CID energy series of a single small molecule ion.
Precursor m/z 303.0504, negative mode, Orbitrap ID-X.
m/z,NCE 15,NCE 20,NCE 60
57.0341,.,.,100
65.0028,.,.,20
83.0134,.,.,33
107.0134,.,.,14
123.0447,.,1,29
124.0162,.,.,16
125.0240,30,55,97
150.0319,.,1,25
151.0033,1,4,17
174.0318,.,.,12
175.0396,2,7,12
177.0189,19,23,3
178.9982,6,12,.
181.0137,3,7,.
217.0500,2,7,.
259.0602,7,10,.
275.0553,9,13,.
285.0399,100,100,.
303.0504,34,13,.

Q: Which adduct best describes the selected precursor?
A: [M-H]-
Q: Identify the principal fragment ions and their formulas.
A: 285.0399 C15H9O6-; 275.0553 C14H11O6-; 259.0602 C14H11O5-; 178.9982 C8H3O5-; 177.0189 C9H5O4-; 151.0033 C7H3O4-; 150.0319 C8H6O3-; 125.0240 C6H5O3-
Q: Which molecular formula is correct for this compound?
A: C15H12O7
Q: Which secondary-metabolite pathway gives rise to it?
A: Shikimates and Phenylpropanoids / Flavonoids / Dihydroflavonols
Q: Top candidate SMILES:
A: O=C1c2c(O)cc(O)cc2OC(c2ccc(O)c(O)c2)C1O
Q: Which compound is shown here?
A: Taxifolin
Q: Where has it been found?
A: Silybum marianum, Pinus sylvestris, Acacia mearnsii, Acacia carneorum and others
